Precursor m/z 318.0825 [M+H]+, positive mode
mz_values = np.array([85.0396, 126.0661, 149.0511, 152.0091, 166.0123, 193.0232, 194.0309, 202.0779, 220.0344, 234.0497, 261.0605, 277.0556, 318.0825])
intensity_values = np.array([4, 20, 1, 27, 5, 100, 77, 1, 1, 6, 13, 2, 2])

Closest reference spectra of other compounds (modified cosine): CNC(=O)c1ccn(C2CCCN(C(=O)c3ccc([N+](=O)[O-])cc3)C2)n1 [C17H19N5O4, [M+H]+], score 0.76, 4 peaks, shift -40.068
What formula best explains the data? C14H12FN5OS
Which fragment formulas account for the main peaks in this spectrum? 234.0497 C11H9FN3S+; 194.0309 C9H7FN2S+; 193.0232 C9H6FN2S+; 126.0661 C5H8N3O+; 85.0396 C3H5N2O+
Compound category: Azoles / Thiazoles
Proposed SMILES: CC(=NNc1nc(-c2ccc(F)cc2)cs1)c1nonc1C
Compound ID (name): N-[4-(4-Fluoro-phenyl)-3H-thiazol-2-ylidene]-N'-[1-(4-methyl-furazan-3-yl)-ethylidene]-hydrazine
MS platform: Orbitrap ID-X
Which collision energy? 30% (normalized)
